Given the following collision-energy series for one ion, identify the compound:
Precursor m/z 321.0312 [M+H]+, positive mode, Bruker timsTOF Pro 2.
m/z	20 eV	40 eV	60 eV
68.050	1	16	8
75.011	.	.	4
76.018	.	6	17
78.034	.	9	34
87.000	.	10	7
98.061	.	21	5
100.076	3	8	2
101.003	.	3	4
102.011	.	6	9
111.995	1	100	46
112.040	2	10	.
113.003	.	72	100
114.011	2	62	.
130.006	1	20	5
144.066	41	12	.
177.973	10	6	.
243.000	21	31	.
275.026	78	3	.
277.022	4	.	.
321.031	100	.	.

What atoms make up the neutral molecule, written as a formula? C11H13ClN2O5S. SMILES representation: COC1CC(C(=O)O)N(S(=O)(=O)c2cncc(Cl)c2)C1. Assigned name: (2S,4R)-1-[(5-chloropyridin-3-yl)sulfonyl]-4-methoxypyrrolidine-2-carboxylic acid.
